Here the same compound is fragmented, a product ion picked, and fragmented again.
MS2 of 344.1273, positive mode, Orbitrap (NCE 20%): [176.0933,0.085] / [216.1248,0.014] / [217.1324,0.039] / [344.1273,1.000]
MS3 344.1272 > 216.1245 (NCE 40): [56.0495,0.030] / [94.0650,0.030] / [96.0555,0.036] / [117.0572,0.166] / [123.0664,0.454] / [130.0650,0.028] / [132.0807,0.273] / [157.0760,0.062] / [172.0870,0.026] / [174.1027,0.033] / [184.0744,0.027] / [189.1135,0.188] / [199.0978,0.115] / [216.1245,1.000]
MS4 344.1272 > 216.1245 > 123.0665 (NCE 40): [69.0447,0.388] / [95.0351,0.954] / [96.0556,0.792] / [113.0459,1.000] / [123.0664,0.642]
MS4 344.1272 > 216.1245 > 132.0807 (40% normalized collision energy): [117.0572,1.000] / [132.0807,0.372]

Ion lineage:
C17H19ClN5O+ -(C6H5ClO)-> C11H14N5+ -(C2H4N4)-> C9H10N+
Adduct	[M+H]+
Formula	C17H18ClN5O
Smiles	CCc1cc(N2CCC(Oc3ccc(Cl)cc3)C2)n2ncnc2n1
